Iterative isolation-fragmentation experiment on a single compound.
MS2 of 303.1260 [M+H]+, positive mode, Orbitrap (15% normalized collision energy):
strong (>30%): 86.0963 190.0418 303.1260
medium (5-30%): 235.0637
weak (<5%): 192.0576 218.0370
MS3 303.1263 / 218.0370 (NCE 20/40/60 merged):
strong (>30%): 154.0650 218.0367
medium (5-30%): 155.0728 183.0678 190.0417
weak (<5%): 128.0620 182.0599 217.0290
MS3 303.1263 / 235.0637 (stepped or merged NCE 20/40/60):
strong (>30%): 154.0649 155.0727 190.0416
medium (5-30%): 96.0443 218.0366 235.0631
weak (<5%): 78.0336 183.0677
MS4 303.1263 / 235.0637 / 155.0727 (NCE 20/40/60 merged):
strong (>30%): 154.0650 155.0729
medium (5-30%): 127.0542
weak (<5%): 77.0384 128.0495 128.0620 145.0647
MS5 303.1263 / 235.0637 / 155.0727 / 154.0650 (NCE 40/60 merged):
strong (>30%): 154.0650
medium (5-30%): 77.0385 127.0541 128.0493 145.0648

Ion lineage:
C17H20ClN2O+, minus C5H11N gives C12H9ClNO+
C17H20ClN2O+, minus C5H8 gives C12H12ClN2O+, minus CH3ClNO gives C11H9N+, minus H gives C11H8N+
Which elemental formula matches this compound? C17H19ClN2O. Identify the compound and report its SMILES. O=C(Cc1cccn1-c1ccc(Cl)cc1)NC1CCCC1. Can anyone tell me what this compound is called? 2-[1-(4-chlorophenyl)-1H-pyrrol-2-yl]-N-cyclopentylacetamide.
